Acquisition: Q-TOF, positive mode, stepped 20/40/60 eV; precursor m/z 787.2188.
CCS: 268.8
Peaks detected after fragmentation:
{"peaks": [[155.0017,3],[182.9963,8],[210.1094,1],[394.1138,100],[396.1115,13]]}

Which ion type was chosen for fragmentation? [2M+H]+
Which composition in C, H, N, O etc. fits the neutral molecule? C19H18ClF2N3O2
Candidate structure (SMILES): NC(=O)c1cnc(C(=O)N2CCC(Cc3ccc(F)c(F)c3)CC2)c(Cl)c1
